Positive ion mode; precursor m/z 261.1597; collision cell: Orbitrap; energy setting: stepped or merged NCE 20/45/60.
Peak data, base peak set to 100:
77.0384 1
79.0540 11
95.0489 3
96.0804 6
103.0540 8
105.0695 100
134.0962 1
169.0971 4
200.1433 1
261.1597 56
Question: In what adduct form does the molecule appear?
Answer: [M+H]+
Question: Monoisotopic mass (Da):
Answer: 260.1525
Question: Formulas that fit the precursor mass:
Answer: C15H20N2O2 (-0.2 ppm), C8H20N8S (-2.8 ppm), C10H21ClN6 (+3.1 ppm), C12H21FN2O3 (-4.6 ppm), C10H20F4N2O (+4.8 ppm)
Question: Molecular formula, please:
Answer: C15H20N2O2
Question: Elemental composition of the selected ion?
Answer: C15H21N2O2+
Question: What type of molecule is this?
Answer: Azaspirodecane derivatives
Question: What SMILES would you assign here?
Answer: O=C1NCC2(CCN(CCc3ccccc3)CC2)O1
Question: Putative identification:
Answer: fenspiride
